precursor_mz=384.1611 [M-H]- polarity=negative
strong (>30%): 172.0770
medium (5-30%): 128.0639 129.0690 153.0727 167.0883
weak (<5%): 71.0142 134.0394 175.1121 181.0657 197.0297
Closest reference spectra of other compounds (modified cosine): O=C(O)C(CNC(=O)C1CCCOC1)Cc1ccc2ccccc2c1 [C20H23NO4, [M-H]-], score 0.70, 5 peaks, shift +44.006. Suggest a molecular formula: C25H23NO3. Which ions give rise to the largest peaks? 172.0770 C11H10NO-, 167.0883 C13H11-, 153.0727 C12H9-, 128.0639 C10H8-, 71.0142 C3H3O2-. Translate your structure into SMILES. O=C(O)C(CNC(=O)C1C2Cc3ccccc3C21)Cc1ccc2ccccc2c1. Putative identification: 3-({1H,1aH,6H,6aH-cyclopropa[a]inden-1-yl}formamido)-2-[(naphthalen-2-yl)methyl]propanoic acid. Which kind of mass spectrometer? Bruker timsTOF Pro 2. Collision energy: 60 eV. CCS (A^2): 206.1.
